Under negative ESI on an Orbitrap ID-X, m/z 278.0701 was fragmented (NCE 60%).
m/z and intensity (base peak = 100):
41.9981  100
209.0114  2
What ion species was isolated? [M-H]-
Formula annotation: C13H14ClN3O2
Name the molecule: Imepitoin
Structure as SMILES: O=C1N=C(N2CCOCC2)CN1c1ccc(Cl)cc1
